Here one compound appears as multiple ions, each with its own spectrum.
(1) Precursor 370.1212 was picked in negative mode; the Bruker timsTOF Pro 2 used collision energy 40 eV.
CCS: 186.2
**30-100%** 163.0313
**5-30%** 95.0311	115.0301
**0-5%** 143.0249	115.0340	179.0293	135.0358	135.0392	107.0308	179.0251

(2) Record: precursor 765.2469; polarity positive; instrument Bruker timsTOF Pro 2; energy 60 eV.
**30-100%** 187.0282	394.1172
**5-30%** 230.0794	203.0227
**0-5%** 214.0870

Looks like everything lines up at 371.1285 from 370.1212 as [M-H]-, 371.1288 from 765.2469 as [2M+Na]+ neutral.
FORMULA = C19H18FN3O4
FRAGMENTS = from the [2M+Na]+ precursor, 394.1172 C19H18FN3NaO4+
SMILES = CCOc1ccc(-c2nonc2NC(=O)c2ccccc2F)cc1OCC
